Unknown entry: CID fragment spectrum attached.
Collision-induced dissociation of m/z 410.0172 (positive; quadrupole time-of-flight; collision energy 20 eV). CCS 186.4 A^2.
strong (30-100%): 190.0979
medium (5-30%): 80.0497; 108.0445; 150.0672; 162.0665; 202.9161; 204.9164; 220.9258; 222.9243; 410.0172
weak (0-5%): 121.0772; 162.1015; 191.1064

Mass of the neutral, [M+H]+ basis: 410.0172 - 1.0073 = 409.0099 Da
Elemental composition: C16H16BrN3O3S, +0.9 ppm, RDBE 10.
Assign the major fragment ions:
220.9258 C6H6BrO2S+, loss of C10H11N3O
190.0979 C10H12N3O+, loss of C6H5BrO2S
162.0665 C8H8N3O+, loss of C8H9BrO2S
150.0672 C7H8N3O+, loss of C9H9BrO2S
80.0497 C5H6N+, loss of C11H11BrN2O3S
Possible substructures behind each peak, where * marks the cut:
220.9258 *S(=O)(=O)c1ccc(Br)cc1
190.0979 *C(C)(C)c1noc(C2(C#N)CCC2)n1
150.0672 *c1noc(C2(C#N)CCC2)n1
80.0497 *C1(C#N)CCC1
Answer: C16H16BrN3O3S, CC(C)(c1noc(C2(C#N)CCC2)n1)S(=O)(=O)c1ccc(Br)cc1
